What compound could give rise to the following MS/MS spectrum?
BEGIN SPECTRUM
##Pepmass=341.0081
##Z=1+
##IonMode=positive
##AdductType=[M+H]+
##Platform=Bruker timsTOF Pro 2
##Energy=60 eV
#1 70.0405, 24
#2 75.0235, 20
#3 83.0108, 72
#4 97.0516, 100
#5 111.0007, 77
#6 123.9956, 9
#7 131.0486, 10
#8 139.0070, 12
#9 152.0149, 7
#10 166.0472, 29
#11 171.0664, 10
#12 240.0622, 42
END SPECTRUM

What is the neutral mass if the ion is [M+H]+? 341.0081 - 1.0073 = 340.0008 Da.
Elemental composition C10H8ClF3N4O2S (-0.1 ppm, RDBE 7), picked from 130 formulas within 10 ppm.
Assign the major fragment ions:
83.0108 C2H2F3+, loss of C8H7ClN4O2S
70.0405 C2H4N3+, loss of C8H5ClF3NO2S
We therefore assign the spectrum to O=S(=O)(Nc1ncn(CC(F)(F)F)n1)c1ccc(Cl)cc1, a compound of formula C10H8ClF3N4O2S.
